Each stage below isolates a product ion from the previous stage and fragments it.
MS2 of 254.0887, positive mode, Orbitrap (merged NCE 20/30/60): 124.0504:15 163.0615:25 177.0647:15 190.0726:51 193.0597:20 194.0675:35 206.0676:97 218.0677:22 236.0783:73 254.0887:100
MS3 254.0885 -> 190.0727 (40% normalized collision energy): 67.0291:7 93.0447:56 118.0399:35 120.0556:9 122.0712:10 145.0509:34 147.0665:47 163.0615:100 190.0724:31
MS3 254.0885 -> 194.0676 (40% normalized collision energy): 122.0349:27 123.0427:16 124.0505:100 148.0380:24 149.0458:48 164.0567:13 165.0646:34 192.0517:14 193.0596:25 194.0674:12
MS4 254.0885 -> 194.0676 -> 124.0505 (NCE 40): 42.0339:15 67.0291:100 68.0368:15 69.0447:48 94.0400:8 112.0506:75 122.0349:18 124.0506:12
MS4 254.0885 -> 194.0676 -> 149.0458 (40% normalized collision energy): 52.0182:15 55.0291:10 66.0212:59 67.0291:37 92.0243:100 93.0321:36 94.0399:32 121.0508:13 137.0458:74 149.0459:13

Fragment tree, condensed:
C9H12N5O4+ -(CH4O3)-> C8H8N5O+
C9H12N5O4+ -(C2H4O2)-> C7H8N5O2+ -(CH3NO)-> C6H5N4O+
Fragmented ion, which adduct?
[M+H]+
Molecular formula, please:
C9H11N5O4
Based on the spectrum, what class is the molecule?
Organoheterocyclic compounds > Pteridines and derivatives > Pterins and derivatives
Annotation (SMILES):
Nc1nc(=O)c2nc(C(O)C(O)CO)cnc2[nH]1
Assigned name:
neopterin
